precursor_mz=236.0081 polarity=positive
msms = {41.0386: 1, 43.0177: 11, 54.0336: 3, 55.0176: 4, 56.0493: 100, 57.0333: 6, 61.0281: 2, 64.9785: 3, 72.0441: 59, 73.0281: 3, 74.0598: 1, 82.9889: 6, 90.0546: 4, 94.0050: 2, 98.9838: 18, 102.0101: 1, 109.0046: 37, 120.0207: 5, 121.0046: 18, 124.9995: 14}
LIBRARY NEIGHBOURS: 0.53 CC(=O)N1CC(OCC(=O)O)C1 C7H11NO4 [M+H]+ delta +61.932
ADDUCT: [M+H]+
FORMULA: C3H11NO7P2
FRAGMENTS: 124.9995 C2H6O4P+, 121.0046 C3H6O3P+, 120.0207 C3H7NO2P+, 109.0046 C2H6O3P+, 82.9889 H4O3P+, 72.0441 C3H6NO+, 57.0333 C3H5O+, 56.0493 C3H6N+
CLASS: Organic acids and derivatives > Organic phosphonic acids and derivatives > Bisphosphonates
SMILES: OP(=O)(O)C(O)(CCN)P(=O)(O)O
NAME: Pamidronic acid
INSTRUMENT: Orbitrap ID-X
COLLISION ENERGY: NCE 60%
